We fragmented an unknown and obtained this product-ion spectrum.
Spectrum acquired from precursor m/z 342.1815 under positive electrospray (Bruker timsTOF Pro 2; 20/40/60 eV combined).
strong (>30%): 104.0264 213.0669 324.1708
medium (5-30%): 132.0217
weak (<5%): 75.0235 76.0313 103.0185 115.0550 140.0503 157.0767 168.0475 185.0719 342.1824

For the [M+H]+ case the neutral comes to 342.1815 - 1.0073 = 341.1742 Da.
Candidates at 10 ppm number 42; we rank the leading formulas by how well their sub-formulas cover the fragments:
C16H24FN3O4 -2.5 ppm, 100%
C19H23N3O3 +0.8 ppm, 99%
C12H23N9OS -1.2 ppm, 98%
Result: C19H23N3O3 (+0.8 ppm, RDBE 10). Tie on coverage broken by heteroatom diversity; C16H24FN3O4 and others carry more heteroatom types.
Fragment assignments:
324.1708 C19H22N3O2+, loss of water (H2O)
213.0669 C12H9N2O2+, loss of C7H15NO
140.0503 C10H6N+, loss of C9H18N2O3
103.0185 C7H3O+, loss of C12H21N3O2
Substructures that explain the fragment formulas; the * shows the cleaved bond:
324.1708 *C(C)(C)C1CCCN1C(=O)c1ccc(-c2nc(C3CC3)no2)cc1
213.0669 *C(=O)c1ccc(-c2nc(C3CC3)no2)cc1
103.0185 *C(=O)c1ccc(*)cc1
Formula C19H23N3O3 - structure CC(C)(O)C1CCCN1C(=O)c1ccc(-c2nc(C3CC3)no2)cc1.
Stereochemistry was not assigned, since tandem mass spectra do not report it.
